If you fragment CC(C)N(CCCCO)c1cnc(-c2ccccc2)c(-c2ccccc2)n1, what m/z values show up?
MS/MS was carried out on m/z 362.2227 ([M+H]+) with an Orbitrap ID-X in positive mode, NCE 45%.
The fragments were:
55.054 27 C4H7+
73.064 26 C4H9O+
209.107 17 C14H13N2+
221.107 38 C15H13N2+
233.107 75 C16H13N2+
248.118 86 C16H14N3+
260.118 41 C17H14N3+
289.156 25
290.164 14 C19H20N3+
302.165 34 C20H20N3+
320.176 64 C20H22N3O+
362.222 100 C23H28N3O+
